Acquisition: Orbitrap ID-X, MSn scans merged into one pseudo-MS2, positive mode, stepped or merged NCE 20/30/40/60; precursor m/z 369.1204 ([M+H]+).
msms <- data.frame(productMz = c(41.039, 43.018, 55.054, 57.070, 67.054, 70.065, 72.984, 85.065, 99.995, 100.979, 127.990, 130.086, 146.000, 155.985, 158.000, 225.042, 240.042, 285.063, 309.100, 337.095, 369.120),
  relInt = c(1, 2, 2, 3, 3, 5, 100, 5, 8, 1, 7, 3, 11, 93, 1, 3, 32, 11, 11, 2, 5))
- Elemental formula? C17H21ClN2O5
- Resolved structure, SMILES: COC(=O)C1CCCN1C(=O)c1cnc(OC2CCOCC2)c(Cl)c1
